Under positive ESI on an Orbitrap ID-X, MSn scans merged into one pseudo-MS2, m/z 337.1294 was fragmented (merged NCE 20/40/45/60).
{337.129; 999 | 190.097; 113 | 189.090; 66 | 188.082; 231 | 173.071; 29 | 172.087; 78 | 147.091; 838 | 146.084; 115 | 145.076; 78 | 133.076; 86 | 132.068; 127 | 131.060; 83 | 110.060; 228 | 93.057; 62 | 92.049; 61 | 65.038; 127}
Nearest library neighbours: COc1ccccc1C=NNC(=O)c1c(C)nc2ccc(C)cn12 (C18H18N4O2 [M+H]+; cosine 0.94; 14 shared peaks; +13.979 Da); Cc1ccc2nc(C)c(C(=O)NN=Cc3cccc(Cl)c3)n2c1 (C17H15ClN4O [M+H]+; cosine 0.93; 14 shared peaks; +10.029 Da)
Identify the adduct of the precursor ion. [M+H]+
Which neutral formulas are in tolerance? C18H16N4O3 (-0.3 ppm), C15H25FO3S2 (-2.4 ppm), C15H17FN4O4 (-3.7 ppm); 34 CHNOPSFCl formulas within 5 ppm
Formula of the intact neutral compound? C18H16N4O3
Groups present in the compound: amide, benzene ring, pyridine, imidazole
Propose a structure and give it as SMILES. Cc1ccn2c(C(=O)NN=Cc3ccc4c(c3)OCO4)c(C)nc2c1
